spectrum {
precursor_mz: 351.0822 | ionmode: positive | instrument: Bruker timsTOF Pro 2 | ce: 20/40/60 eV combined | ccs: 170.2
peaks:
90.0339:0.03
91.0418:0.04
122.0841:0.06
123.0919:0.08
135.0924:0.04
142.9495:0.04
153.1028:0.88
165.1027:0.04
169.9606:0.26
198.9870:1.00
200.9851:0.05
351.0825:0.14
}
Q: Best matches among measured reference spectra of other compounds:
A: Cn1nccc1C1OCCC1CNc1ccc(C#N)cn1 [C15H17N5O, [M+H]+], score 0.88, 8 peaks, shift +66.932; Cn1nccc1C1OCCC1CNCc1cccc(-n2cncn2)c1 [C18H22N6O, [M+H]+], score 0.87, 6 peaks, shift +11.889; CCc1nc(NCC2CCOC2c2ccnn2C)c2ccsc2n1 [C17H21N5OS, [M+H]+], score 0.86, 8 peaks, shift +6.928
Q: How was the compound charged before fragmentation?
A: [M+H]+
Q: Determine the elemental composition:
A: C15H19BrN4O
Q: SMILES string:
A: Cc1cc(NCC2CCOC2c2ccnn2C)ncc1Br
